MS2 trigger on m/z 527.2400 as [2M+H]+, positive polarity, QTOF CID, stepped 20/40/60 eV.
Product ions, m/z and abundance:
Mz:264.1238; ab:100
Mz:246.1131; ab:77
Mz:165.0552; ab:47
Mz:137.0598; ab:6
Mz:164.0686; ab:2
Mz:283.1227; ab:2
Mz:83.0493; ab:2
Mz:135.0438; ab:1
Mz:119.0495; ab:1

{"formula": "C14H17NO4", "smiles": "COc1cc(CNC(=O)C2CC2C)ccc1C(=O)O"}
